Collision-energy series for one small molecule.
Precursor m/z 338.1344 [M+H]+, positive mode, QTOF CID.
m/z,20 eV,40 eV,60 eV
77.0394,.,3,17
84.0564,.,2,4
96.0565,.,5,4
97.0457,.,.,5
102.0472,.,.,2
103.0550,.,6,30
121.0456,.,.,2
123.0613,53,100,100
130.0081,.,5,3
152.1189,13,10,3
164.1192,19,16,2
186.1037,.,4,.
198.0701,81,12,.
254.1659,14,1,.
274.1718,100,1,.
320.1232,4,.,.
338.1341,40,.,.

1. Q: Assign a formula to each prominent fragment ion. 198.0701 C8H12N3OS+, 123.0613 C8H8F+
2. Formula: C16H20FN3O2S
3. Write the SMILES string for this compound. Cc1ccc(CS(=O)(=O)Nc2cc(C3CCCC3)[nH]n2)c(F)c1
4. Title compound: N-(5-cyclopentyl-1H-pyrazol-3-yl)-1-(2-fluoro-4-methylphenyl)methanesulfonamide
